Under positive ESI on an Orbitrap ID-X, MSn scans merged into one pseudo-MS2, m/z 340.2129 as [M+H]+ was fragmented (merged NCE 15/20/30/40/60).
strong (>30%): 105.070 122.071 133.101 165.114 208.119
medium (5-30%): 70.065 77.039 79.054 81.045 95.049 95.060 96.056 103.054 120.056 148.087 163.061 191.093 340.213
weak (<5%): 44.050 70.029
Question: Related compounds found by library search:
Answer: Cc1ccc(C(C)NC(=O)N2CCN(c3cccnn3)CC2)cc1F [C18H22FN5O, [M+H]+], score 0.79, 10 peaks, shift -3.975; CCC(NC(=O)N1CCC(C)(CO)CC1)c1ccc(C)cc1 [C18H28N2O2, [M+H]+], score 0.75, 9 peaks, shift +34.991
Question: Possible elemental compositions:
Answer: C15H30FNO6 (-0.3 ppm), C19H33NS2 (+0.5 ppm), C19H25N5O (-0.8 ppm), C16H34FNOS2 (-2.8 ppm); 10 CHNOPSFCl formulas within 5 ppm
Question: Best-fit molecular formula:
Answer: C19H25N5O
Question: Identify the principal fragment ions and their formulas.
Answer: 208.119 C9H14N5O+, 165.114 C8H13N4+, 105.070 C8H9+
Question: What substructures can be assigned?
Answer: urea, benzene ring, piperazine
Question: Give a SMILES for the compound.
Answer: CCC(NC(=O)N1CCN(c2cccnn2)CC1)c1ccc(C)cc1
